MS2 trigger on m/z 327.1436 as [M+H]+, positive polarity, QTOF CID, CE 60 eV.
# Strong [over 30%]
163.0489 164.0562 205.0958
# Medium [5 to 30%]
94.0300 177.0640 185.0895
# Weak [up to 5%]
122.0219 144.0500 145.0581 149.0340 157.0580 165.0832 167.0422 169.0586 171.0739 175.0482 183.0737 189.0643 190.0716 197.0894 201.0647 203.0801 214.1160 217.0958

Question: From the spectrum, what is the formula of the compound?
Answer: C15H17F3N4O
Question: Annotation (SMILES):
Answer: Cn1cc(C(F)(F)F)nc1C1CCCN(C(=O)c2ccc[nH]2)C1
